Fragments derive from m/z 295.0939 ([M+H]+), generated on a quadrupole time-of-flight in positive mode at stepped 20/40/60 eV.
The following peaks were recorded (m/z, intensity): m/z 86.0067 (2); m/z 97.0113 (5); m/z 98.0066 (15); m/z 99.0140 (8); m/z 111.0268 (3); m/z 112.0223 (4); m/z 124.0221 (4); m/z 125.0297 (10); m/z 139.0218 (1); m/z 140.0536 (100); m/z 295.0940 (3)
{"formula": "C14H18N2OS2", "name": "N-[2-(1,3-thiazol-2-yl)butan-2-yl]-3-(thiophen-3-yl)propanamide", "smiles": "CCC(C)(NC(=O)CCc1ccsc1)c1nccs1"}
